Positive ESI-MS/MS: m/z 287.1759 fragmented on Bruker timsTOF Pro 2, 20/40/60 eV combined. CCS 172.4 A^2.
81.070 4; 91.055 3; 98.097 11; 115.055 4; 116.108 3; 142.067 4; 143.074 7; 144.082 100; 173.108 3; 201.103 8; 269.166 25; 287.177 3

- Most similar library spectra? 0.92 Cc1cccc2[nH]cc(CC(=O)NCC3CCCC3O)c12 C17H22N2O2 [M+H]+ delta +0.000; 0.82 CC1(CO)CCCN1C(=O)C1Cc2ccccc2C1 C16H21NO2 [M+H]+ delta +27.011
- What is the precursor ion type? [M+H]+
- Mass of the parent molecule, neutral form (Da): 286.1681
- Candidate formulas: C17H22N2O2 (+1.7 ppm), C15H27O3P (-4.0 ppm), C10H19FN8O (+7.1 ppm); 15 CHNOPSFCl formulas within 10 ppm
- Give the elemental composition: C17H22N2O2
- Suggested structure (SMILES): Cc1cccc2c(CC(=O)NCC3CCCC3O)c[nH]c12
